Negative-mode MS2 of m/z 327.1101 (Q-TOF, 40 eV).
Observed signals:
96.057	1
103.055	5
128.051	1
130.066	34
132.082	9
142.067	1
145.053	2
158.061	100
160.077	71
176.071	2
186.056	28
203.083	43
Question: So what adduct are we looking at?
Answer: [M-H]-
Question: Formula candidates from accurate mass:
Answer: C16H16N4O4 (+0.7 ppm), C9H13F5N8 (-2.9 ppm), C14H21FN4S2 (-5.5 ppm), C16H17ClN6 (-9.0 ppm), C18H20ClF3 (-9.7 ppm); 60 CHNOPSFCl formulas within 10 ppm
Question: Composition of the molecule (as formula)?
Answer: C16H16N4O4
Question: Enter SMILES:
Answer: CN1C(=O)CC(C(=O)Nc2ccn(CC(=O)O)n2)c2ccccc21
